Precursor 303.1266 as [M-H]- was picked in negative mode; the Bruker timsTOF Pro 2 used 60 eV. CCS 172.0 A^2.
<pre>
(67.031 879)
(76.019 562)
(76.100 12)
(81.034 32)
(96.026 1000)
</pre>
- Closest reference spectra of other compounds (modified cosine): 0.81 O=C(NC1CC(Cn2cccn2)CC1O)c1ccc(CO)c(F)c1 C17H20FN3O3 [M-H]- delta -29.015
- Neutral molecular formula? C15H17FN4O2
- Structure, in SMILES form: O=C(NC1CC(Cn2ccnc2)CC1O)c1cncc(F)c1
